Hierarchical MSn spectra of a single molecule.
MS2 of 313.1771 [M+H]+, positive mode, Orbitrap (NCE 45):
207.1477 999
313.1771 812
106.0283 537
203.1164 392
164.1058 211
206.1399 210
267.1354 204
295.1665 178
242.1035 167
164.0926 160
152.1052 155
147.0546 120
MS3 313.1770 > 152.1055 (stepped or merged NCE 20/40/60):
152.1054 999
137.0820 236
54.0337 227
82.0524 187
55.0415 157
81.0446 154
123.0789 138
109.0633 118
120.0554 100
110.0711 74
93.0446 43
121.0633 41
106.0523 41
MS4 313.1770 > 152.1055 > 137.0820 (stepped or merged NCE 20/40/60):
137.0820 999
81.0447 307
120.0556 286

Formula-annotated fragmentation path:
C16H21N6O+ -(C9H9N2O)-> C7H12N4+ -(CH3)-> C6H9N4+
{"formula": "C16H20N6O", "smiles": "CN(C)c1nc(N2CCCC2)ncc1NC(=O)c1cccnc1"}
